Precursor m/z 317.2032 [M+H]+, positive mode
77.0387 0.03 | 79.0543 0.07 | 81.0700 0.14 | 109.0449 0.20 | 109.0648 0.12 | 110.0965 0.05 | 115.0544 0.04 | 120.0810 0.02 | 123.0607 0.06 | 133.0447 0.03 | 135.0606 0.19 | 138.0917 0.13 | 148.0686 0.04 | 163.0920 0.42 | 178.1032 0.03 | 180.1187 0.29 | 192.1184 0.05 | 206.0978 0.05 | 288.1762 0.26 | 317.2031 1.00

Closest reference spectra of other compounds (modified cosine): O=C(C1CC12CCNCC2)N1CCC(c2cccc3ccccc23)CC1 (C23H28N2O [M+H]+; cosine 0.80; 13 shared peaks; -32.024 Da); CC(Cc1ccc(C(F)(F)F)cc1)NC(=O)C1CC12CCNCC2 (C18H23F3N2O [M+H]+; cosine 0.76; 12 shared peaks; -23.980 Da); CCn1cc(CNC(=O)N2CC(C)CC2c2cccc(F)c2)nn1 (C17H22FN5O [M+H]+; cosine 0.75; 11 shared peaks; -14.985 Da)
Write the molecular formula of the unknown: C19H25FN2O
Main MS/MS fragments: 288.1762 C18H23FNO+; 180.1187 C11H15FN+; 163.0920 C11H12F+; 135.0606 C9H8F+; 109.0449 C7H6F+
Diagnostic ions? 109.0449 = fluorobenzyl
Resolved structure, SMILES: c1cccc(C2CC(C)CN2C(=O)C2CC23CCNCC3)c1F
Instrument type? Bruker timsTOF Pro 2
Collision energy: stepped 20/40/60 eV
CCS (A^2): 174.6
